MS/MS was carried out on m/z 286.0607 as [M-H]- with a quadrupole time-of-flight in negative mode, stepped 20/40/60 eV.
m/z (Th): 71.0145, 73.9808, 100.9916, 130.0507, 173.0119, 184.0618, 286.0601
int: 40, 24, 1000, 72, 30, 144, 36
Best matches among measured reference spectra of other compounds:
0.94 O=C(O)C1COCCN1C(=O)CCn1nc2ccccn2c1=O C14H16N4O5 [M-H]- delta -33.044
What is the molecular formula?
C11H14ClN3O4
Fragment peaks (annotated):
184.0618 C8H10NO4-; 130.0507 C5H8NO3-; 100.9916 C3H2ClN2-
Structure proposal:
O=C(O)C1COCCN1C(=O)CCn1cc(Cl)cn1
